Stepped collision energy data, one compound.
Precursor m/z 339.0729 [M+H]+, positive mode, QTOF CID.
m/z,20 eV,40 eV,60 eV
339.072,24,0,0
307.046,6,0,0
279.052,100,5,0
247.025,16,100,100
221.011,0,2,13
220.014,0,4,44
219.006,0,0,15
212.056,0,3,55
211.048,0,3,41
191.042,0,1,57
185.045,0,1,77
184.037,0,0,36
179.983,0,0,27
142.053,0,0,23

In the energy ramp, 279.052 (C11H11ClF3N2O+) starts as the base peak and 247.025 (C10H7ClF3N2+) ends as it.
1. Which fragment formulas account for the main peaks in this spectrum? 279.052 C11H11ClF3N2O+; 247.025 C10H7ClF3N2+; 220.014 C9H6ClF3N+; 212.056 C10H7F3N2+; 211.048 C10H6F3N2+; 179.983 C6H2ClF3N+
2. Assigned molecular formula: C13H14ClF3N2O3
3. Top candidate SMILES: COC(=O)C1CC(OC)CN1c1ncc(C(F)(F)F)cc1Cl
